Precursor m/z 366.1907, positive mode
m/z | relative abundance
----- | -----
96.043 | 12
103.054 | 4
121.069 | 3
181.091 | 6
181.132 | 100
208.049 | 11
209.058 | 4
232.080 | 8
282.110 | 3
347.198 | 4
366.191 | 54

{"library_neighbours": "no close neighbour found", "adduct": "[M+Na]+", "neutral_mass": "343.2008", "candidate_formulas": "C18H25N5O2 (+1.9 ppm), C14H31ClFN3O3 (-6.8 ppm), C15H26F5N3 (-9.4 ppm); 29 CHNOPSFCl formulas within 10 ppm", "formula": "C18H25N5O2", "fragments": "208.049 C10H7N3NaO+; 181.132 C8H18N2NaO+; 96.043 C3H7NNaO+", "groups": "alcohol, tertiary amine, urea, benzene ring, piperidine, pyrazole", "smiles": "c1cccc(-n2ccc(NC(=O)NCC(O)CN3CCCCC3)n2)c1", "instrument": "Bruker timsTOF Pro 2", "collision_energy": "stepped 20/40/60 eV", "ccs": "197.6"}
